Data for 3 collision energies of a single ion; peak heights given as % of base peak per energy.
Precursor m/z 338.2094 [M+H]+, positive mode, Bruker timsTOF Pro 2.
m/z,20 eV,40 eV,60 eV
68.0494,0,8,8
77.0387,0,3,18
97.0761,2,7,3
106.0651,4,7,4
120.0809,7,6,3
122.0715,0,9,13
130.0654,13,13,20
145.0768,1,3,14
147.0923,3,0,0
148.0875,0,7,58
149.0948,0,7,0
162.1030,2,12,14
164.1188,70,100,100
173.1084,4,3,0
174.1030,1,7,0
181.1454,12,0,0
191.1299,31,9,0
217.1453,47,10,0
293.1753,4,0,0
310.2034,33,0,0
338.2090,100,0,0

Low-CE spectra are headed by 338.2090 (C18H24N7+); high-CE spectra are headed by 164.1188 (C9H14N3+).
Fragments: 217.1453 C12H17N4+; 191.1299 C10H15N4+; 181.1454 C9H17N4+; 164.1188 C9H14N3+; 162.1030 C9H12N3+; 148.0875 C8H10N3+; 145.0768 C9H9N2+; 122.0715 C6H8N3+
Formula: C18H23N7
Smiles: CC(C)c1nc2n(n1)CC(NCc1cn(-c3ccccc3)nn1)CC2
Name: N-[(1-phenyl-1H-1,2,3-triazol-4-yl)methyl]-2-(propan-2-yl)-5H,6H,7H,8H-[1,2,4]triazolo[1,5-a]pyridin-6-amine
